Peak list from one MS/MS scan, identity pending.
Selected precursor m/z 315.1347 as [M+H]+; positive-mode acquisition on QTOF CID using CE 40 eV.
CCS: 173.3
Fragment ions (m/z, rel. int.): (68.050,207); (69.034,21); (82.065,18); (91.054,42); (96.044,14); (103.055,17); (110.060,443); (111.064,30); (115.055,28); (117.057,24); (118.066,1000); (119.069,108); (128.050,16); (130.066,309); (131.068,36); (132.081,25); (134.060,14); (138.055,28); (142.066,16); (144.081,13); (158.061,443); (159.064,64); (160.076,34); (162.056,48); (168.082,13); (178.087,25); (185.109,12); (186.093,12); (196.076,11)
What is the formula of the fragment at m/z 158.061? C10H8NO+. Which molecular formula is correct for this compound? C17H18N2O4. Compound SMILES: Cc1noc(C)c1CC(=O)N1CC(CC(=O)O)c2ccccc21.
